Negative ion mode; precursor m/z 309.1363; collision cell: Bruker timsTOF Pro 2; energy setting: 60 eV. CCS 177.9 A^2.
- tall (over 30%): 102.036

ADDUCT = [M-H]-
NEUTRAL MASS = 310.1430
FORMULA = C17H18N4O2
SMILES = Cn1cc(C2OCCCC2NC(=O)c2ccc(C#N)cc2)cn1
